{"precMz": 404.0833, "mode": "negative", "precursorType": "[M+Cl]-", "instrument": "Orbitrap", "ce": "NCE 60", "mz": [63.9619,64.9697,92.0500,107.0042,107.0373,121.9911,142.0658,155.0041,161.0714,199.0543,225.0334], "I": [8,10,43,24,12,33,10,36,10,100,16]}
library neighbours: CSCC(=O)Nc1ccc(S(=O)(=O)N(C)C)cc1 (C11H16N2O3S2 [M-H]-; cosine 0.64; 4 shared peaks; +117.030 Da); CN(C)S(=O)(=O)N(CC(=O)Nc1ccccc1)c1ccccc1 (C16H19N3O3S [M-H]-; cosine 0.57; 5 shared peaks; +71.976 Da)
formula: C19H19N3O3S
smiles: CCNS(=O)(=O)c1ccc(NC(=O)Nc2cccc3ccccc23)cc1
name: N-ethyl-4-[(naphthalen-1-ylcarbamoyl)amino]benzenesulfonamide
